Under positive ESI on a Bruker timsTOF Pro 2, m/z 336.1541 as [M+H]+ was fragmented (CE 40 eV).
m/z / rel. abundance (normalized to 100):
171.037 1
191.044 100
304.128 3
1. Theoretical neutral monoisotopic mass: 335.1457
2. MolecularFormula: C14H20F3N3O3
3. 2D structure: n1(CC(F)(F)F)cc(C(=O)N2CC(OC)CC2COC)c(C)n1
